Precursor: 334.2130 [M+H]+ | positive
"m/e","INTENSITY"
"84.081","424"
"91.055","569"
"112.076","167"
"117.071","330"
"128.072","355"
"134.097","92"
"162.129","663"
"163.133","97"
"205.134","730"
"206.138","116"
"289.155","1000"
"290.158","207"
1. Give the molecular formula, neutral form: C18H27N3O3
2. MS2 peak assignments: 289.155 C16H21N2O3+; 205.134 C12H17N2O+; 162.129 C11H16N+; 128.072 C6H10NO2+; 117.071 C9H9+; 112.076 C6H10NO+; 91.055 C7H7+; 84.081 C5H10N+
3. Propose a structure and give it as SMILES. CN(C)CC(Cc1ccccc1)NC(=O)N1CCCC(C(=O)O)C1
4. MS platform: Bruker timsTOF Pro 2
5. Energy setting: 40 eV
6. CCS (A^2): 180.2
